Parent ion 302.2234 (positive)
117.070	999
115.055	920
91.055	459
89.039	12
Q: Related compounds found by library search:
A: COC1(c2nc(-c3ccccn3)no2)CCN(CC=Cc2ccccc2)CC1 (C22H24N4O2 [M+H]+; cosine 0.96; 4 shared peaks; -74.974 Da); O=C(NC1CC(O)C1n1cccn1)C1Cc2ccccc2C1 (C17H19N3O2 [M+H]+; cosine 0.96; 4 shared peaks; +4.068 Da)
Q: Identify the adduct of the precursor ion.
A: [M+H]+
Q: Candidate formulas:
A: C15H28FN3O2 (-1.4 ppm), C18H27N3O (+2.4 ppm), C16H32NO2P (-3.1 ppm), C11H24FN9 (+7.5 ppm), C15H31N3OS (-8.8 ppm); 8 CHNOPSFCl formulas within 10 ppm
Q: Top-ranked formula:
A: C18H27N3O
Q: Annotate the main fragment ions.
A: 117.070 C9H9+, 115.055 C9H7+, 91.055 C7H7+
Q: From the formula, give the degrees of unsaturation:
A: 7
Q: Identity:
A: N-[2-(4-methylpiperazin-1-yl)propyl]-1-phenylcyclopropane-1-carboxamide
Q: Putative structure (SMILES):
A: CC(CNC(=O)C1(c2ccccc2)CC1)N1CCN(C)CC1
Q: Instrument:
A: Bruker timsTOF Pro 2
Q: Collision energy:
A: 60 eV
Q: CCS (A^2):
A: 176.3
